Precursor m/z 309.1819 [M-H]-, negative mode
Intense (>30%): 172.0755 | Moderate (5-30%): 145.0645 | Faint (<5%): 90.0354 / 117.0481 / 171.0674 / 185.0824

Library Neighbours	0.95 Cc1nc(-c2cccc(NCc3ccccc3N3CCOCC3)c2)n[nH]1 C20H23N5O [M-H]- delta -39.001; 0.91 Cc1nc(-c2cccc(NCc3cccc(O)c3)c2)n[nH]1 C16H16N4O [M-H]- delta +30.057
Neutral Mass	310.1906
Candidate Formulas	C10H27N6O3P (+3.1 ppm), C17H22N6 (-4.6 ppm), C19H25F3 (-5.3 ppm), C16H26F4O (-9.0 ppm), C19H28ClF (+9.1 ppm); 22 CHNOPSFCl formulas within 10 ppm
Formula	C17H22N6
Fragments	172.0755 C9H8N4-, 145.0645 C8H7N3-
Name	3-(5-methyl-1H-1,2,4-triazol-3-yl)-N-{[1-methyl-3-(propan-2-yl)-1H-pyrazol-4-yl]methyl}aniline
Smiles	Cc1nc(-c2cccc(NCc3cn(C)nc3C(C)C)c2)n[nH]1
Instrument	Bruker timsTOF Pro 2
Collision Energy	40 eV
Ccs	183.3
